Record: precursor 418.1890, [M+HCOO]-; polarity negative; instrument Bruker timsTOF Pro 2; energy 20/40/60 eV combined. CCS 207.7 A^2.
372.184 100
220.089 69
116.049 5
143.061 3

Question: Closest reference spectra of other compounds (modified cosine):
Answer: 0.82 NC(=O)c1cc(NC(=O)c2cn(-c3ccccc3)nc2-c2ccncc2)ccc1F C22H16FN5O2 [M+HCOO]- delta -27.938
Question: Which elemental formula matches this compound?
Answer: C22H23N5O
Question: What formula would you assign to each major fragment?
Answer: 372.184 C22H22N5O-; 220.089 C14H10N3-; 143.061 C9H7N2-
Question: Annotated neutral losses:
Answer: CH2O2 (formic acid from the adduct) to 372.184
Question: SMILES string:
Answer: O=C(NC1CN2CCC1CC2)c1cn(-c2ccccc2)nc1-c1cccnc1
